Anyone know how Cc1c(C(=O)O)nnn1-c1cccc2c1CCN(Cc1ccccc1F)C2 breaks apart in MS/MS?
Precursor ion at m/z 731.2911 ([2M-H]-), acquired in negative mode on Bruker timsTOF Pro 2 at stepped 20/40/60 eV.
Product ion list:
- {321.1515, 999} C19H18FN4-
- {293.1453, 447}
- {156.0828, 149}
